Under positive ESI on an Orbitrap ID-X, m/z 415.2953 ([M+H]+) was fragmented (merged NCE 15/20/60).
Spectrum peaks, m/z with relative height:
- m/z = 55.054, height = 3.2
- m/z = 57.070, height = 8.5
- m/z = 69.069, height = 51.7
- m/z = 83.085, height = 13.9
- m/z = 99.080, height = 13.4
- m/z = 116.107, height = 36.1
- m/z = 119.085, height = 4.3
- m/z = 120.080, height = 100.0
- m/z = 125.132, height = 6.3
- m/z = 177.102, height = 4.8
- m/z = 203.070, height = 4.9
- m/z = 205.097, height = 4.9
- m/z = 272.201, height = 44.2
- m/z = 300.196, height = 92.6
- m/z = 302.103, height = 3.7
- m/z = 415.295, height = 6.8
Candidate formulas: C25H38N2O3 (-0.5 ppm), C22H42ClF3O (+1.0 ppm), C22H39FN2O4 (-3.3 ppm); 18 CHNOPSFCl formulas within 5 ppm
Which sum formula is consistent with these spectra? C25H38N2O3
Parent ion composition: C25H39N2O3+
Fragmentation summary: 300.196 C19H26NO2+, 272.201 C18H26NO+, 120.080 C8H10N+, 116.107 C6H14NO+, 69.069 C5H9+
Best-matching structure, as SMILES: CC(C)C1CCC(C(=O)NC(Cc2ccccc2)C(=O)NCC2CCOCC2)CC1
